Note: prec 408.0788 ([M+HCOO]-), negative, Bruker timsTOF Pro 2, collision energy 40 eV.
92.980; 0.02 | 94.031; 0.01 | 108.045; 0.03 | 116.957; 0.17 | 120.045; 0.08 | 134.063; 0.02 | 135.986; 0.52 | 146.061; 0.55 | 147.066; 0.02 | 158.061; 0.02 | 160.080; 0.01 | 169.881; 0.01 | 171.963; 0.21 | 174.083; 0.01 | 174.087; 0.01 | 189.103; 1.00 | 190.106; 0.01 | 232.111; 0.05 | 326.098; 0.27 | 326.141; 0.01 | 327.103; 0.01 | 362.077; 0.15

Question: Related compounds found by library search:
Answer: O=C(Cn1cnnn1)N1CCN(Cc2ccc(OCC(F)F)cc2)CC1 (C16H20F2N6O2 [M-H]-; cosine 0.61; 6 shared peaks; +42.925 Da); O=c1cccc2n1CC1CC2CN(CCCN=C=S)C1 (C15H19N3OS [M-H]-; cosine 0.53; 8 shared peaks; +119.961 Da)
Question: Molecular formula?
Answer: C17H18ClN3O2S
Question: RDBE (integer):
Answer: 10
Question: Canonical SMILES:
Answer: O=C(NCc1ccc(Cl)s1)N1CC2CC(C1)c1cccc(=O)n1C2
